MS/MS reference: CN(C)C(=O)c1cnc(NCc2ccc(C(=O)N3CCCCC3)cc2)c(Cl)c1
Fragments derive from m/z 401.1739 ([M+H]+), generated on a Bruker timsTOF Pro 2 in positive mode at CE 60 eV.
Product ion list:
                 m/z    RelativeIntensity
-----------------------------------------
              91.055                  999
             174.128                  326
             202.123                  257
              84.081                  141
             118.042                   95
              90.047                   83
             288.090                   62
             184.112                   56
             105.070                   46
             201.115                   45
             187.100                   41
              89.039                   40
             245.046                   40
             173.120                   32
             160.076                   30
             131.086                   25
CCS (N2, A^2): 193.1
